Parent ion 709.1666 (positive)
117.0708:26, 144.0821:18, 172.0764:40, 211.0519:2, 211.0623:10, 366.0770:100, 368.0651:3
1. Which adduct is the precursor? [2M+Na]+
2. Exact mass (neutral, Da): 343.0878
3. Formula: C18H17NO4S
4. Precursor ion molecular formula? C36H34N2NaO8S2+
5. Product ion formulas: 366.0770 C18H17NNaO4S+
6. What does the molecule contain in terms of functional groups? sulfone, methoxy, benzene ring
7. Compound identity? 4-[(3-methoxybenzenesulfonyl)methyl]-2-(4-methylphenyl)-1,3-oxazole
8. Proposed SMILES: COc1cccc(S(=O)(=O)Cc2coc(-c3ccc(C)cc3)n2)c1
9. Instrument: Bruker timsTOF Pro 2
10. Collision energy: 60 eV
11. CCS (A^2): 256.7
